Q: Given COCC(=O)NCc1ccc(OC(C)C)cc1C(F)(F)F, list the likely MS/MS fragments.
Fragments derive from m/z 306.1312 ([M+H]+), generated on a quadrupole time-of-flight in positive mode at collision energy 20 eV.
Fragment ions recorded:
**++, 5-30%** 217.0838 [C11H12F3O+]	102.0552 [C4H8NO2+]	194.0979 [C11H13FNO+]
**+++, above 30% of base peak** 175.0371 [C8H6F3O+]
